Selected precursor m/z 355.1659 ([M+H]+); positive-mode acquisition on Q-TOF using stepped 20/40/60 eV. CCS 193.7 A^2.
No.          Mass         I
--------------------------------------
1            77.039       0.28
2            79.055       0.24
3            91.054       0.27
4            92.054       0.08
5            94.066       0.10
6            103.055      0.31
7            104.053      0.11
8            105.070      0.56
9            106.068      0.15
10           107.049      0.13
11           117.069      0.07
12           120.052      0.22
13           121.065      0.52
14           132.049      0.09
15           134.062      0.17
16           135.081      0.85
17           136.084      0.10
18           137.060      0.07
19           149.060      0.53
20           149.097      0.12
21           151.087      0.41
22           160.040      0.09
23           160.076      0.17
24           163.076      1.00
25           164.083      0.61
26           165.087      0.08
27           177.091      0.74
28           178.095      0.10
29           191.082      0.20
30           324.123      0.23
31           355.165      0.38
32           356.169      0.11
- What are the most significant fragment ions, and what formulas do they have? 177.091 C11H13O2+, 164.083 C10H12O2+, 163.076 C10H11O2+, 135.081 C9H11O+, 105.070 C8H9+
- Write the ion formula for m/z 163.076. C10H11O2+
- Which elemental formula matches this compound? C20H22N2O4
- Inferred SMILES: C=CCc1cc(OC)ccc1OCC(=O)Nc1cccc(C(=O)NC)c1
